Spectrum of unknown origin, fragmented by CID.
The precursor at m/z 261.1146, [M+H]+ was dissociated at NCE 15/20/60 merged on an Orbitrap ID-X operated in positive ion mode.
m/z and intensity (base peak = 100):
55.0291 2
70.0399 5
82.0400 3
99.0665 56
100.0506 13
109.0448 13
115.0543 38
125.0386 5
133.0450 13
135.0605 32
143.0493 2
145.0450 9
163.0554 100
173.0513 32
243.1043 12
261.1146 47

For [M+H]+ the neutral molecule weighs 261.1146 - 1.0073 = 260.1073.
Candidates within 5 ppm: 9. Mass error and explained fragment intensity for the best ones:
C13H13FN4O -0.1 ppm, 100%
C10H14F2N4O2 -4.5 ppm, 37%
C8H13F5N4 +4.9 ppm, 43%
A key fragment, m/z 163.0554, matches C10H8FO+ derived from C13H13FN4O and has no counterpart in C8H13F5N4.
Note: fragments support C13H13FN4O best. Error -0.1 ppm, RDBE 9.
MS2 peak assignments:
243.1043 C13H12FN4+, loss of water (H2O)
163.0554 C10H8FO+, loss of C3H6N4
145.0450 C10H6F+, loss of C3H8N4O
135.0605 C9H8F+, loss of C4H6N4O
133.0450 C9H6F+, loss of C4H8N4O
115.0543 C9H7+, loss of C4H7FN4O
109.0448 C7H6F+, loss of C6H8N4O; fluorobenzyl
99.0665 C3H7N4+, loss of C10H7FO
70.0399 C2H4N3+, loss of C11H10FNO
These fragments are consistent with (1R,2R)-2-(4-fluorophenyl)-N-[(4H-1,2,4-triazol-3-yl)methyl]cyclopropane-1-carboxamide, C13H13FN4O (O=C(NCc1ncn[nH]1)C1CC1c1ccc(F)cc1).
